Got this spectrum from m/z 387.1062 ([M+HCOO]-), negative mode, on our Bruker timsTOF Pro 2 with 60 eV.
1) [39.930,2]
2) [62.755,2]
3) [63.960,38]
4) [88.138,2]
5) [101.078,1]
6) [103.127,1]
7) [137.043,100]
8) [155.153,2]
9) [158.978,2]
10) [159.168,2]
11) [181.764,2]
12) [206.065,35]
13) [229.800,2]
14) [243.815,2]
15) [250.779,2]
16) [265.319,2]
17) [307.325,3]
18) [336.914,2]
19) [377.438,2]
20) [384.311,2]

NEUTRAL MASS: 342.1072
CANDIDATE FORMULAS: C15H22N2O3S2 (+2.4 ppm), C10H15ClN10O2 (+3.5 ppm), C19H18O6 (-6.8 ppm), C11H24ClN4O2PS (+9.9 ppm); 84 CHNOPSFCl formulas within 10 ppm
FORMULA: C15H22N2O3S2
RDBE: 6
GROUPS: amide, sulfone, tertiary amine, thiophene
SMILES: Cc1ccc(C2CC2C(=O)NCCN2CCS(=O)(=O)CC2)s1
